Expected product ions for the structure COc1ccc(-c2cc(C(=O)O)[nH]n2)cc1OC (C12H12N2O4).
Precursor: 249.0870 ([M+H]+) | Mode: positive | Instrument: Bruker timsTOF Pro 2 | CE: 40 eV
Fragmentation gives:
strong (>30%): 176.072
medium (5-30%): 161.048 133.053 132.045 115.042 132.069 231.077 [C12H11N2O3+] 104.050 215.046 [C11H7N2O3+] 131.037 106.042 [C7H6O+] 160.039
weak (<5%): 105.058 134.062 160.064 [C9H8N2O+] 122.036 [C7H6O2+] 148.054 188.057 175.076 131.050
CCS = 235.7
